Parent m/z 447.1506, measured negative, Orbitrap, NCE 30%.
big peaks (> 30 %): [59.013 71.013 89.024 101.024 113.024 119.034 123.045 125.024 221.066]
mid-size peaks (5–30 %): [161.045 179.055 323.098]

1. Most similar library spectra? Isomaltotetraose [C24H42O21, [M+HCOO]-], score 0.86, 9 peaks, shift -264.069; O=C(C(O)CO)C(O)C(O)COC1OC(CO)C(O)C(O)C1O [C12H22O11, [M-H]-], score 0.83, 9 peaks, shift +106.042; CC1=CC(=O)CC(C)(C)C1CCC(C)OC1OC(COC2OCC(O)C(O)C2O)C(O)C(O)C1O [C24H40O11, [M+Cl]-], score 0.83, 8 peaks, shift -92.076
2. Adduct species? [M-H]-
3. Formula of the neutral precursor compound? C19H28O12
4. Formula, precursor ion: C19H27O12-
5. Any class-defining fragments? 113.024 = hexuronic-acid or hexose ring fragment, 59.013 = acetate or sugar cross-ring ion
6. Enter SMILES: C1(OCC2OC(Oc3cc(C)cc(O)c3)C(O)C(O)C2O)OC(CO)C(O)C(O)C1O
7. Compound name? Orcinol gentiobioside
8. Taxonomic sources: Curculigo orchioides, Curculigo breviscapa
